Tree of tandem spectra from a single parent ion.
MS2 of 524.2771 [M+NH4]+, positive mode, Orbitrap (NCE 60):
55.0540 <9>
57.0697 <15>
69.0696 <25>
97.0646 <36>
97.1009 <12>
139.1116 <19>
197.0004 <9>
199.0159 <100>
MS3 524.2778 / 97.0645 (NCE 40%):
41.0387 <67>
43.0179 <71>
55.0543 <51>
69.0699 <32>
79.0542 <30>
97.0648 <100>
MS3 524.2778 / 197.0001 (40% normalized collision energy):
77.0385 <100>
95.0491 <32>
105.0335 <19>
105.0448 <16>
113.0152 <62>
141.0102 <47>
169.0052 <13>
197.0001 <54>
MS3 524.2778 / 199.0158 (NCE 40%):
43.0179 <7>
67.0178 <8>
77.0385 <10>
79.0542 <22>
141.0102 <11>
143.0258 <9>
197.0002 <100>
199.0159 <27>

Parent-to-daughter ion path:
C28H43ClNO6+, minus C22H34ClNO5 gives C6H9O+
C28H43ClNO6+, minus C19H37NO3 gives C9H6ClO3+
C28H43ClNO6+, minus C19H35NO3 gives C9H8ClO3+
Molecular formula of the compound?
C28H39ClO6
Compound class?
Organic oxygen compounds > Organooxygen compounds > Carbonyl compounds
Structure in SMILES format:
C1(C)C(=O)CCC(C)C1(C)CC(OC(=O)CC(C)C)C(C)=CCc1c(O)c(Cl)c(C)c(C=O)c1O
Which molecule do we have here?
Cylindrol A4
Where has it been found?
Thelonectria lucida
